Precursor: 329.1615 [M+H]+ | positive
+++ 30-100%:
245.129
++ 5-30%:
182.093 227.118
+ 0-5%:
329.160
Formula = C17H20N4O3
Smiles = Cc1noc(C2CC(O)CN2CC(=O)N2CCc3ccccc32)n1
Instrument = Bruker timsTOF Pro 2
Collision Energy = 20 eV
Ccs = 180.1
